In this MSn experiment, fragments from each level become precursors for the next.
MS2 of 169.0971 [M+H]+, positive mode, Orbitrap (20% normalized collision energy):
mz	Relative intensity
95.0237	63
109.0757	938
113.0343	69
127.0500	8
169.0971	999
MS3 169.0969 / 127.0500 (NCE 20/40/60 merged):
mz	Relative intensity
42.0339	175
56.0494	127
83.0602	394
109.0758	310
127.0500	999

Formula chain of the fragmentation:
C8H13N2O2+, minus C3H6 gives C5H7N2O2+
formula: C8H12N2O2
smiles: C(Cc1cn(C)nc1C)C(=O)O
